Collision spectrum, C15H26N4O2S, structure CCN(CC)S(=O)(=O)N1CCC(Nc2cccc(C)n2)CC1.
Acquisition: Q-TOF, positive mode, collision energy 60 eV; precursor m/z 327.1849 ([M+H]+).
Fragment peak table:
strong (>30%): 72.081 [C4H10N+] 79.980 [H2NO2S+] 80.050 [C5H6N+] 82.065 [C5H8N+] 92.050 [C6H6N+] 107.060 [C6H7N2+] 108.012 [C2H6NO2S+] 109.076 [C6H9N2+] 136.043 [C4H10NO2S+]
medium (5-30%): 65.039 [C5H5+] 68.049 [C4H6N+] 84.081 [C5H10N+] 86.096 [C5H12N+] 108.068 [C6H8N2+] 120.081 [C8H10N+] 121.078 [C7H9N2+] 133.076 [C8H9N2+] 135.092 [C8H11N2+] 147.092 [C9H11N2+] 171.023
CCS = 170.9
